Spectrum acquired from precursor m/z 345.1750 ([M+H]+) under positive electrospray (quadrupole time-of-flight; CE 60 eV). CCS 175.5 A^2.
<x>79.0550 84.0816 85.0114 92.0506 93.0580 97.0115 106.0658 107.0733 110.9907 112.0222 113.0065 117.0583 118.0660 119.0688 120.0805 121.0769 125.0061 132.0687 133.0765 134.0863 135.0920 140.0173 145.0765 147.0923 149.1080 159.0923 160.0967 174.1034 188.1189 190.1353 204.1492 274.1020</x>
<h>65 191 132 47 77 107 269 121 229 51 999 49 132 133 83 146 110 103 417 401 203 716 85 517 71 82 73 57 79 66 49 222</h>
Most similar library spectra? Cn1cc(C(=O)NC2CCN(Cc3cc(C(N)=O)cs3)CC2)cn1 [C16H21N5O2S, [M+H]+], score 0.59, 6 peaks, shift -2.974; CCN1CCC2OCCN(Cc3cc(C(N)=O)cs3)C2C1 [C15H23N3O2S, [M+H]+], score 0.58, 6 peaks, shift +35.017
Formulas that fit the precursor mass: C18H24N4OS (+1.9 ppm), C10H20N10O4 (+2.4 ppm), C23H21FN2 (-3.4 ppm), C15H30F2O2S2 (+6.4 ppm); 49 CHNOPSFCl formulas within 10 ppm
What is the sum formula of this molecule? C18H24N4OS
Top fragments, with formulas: 147.0923 C9H11N2+; 140.0173 C6H6NOS+; 113.0065 C5H5OS+
SMILES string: CCN1CCN(c2cccc(NCc3cc(C(N)=O)cs3)c2)CC1
Give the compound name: 5-({[3-(4-ethylpiperazin-1-yl)phenyl]amino}methyl)thiophene-3-carboxamide
